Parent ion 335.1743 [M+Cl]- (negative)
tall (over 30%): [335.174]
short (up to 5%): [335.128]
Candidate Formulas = C15H28N2O4 (0.0 ppm), C16H24N6 (-4.5 ppm), C16H29FN2S (+4.5 ppm)
Formula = C15H28N2O4
Instrument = Orbitrap ID-X
Collision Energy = NCE 15/20/60 merged
